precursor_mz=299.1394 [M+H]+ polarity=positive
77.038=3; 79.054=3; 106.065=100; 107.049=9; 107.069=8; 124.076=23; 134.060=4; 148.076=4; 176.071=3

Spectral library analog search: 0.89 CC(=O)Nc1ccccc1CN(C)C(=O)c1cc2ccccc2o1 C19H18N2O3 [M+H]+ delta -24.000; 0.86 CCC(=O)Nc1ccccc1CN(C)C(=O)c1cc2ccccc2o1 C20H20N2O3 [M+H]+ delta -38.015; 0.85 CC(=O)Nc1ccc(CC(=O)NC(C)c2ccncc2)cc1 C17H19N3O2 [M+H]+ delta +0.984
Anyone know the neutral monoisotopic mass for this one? 298.1317
Which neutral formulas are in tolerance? C9H20ClFN6O2 (+0.3 ppm), C17H18N2O3 (+1.3 ppm), C12H21F3N2OS (-1.8 ppm), C15H17F3N2O (+9.5 ppm); 33 CHNOPSFCl formulas within 10 ppm
Molecular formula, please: C17H18N2O3
Q: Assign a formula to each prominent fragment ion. 148.076 C9H10NO+; 134.060 C8H8NO+; 124.076 C7H10NO+; 107.049 C7H7O+; 106.065 C7H8N+
Anyone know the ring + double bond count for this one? 10
Which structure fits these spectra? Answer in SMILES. CC(=O)Nc1ccc(CC(=O)Nc2ccc(C)cc2O)cc1
Q: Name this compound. 2-(4-acetamidophenyl)-N-(2-hydroxy-4-methylphenyl)acetamide
Instrument: Bruker timsTOF Pro 2
CE: 40 eV
Collision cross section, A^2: 174.8
